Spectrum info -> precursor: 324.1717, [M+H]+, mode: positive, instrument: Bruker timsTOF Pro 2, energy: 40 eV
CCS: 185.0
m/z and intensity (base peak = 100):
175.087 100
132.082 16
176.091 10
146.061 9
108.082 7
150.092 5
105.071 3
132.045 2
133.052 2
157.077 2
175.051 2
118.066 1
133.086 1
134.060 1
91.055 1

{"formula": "C19H21N3O2", "groups": "amide, lactam, aniline nitrogen, benzene ring", "smiles": "Cc1ccccc1NC(=O)CC(C)Nc1ccc2c(c1)C(=O)NC2"}
